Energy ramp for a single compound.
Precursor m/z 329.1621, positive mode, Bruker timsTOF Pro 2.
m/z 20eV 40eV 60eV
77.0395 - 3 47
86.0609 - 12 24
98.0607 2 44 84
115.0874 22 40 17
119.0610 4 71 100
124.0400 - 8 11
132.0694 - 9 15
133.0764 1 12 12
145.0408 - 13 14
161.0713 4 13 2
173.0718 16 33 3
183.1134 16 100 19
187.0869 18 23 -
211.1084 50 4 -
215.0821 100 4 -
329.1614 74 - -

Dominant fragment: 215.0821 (C12H11N2O2+) at low energy, 119.0610 (C7H7N2+) at high energy.
{"adduct": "[M+H]+", "fragments": "215.0821 C12H11N2O2+, 187.0869 C11H11N2O+, 183.1134 C9H15N2O2+, 173.0718 C10H9N2O+, 161.0713 C9H9N2O+, 145.0408 C8H5N2O+, 133.0764 C8H9N2+, 132.0694 C8H8N2+", "formula": "C17H20N4O3", "smiles": "NC(=O)C1CCN(C(=O)CCCc2nc(-c3ccccc3)no2)C1"}
